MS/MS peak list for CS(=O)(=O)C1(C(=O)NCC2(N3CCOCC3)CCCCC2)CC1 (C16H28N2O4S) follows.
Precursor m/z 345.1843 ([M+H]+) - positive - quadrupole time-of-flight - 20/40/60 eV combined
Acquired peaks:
345.185,"100.0" [C16H29N2O4S+]
147.012,"38.5" [C5H7O3S+]
95.086,"36.6" [C7H11+]
88.077,"32.4" [C4H10NO+]
258.117,"27.6" [C12H20NO3S+]
164.038,"20.4" [C5H10NO3S+]
93.071,"2.7" [C7H9+]
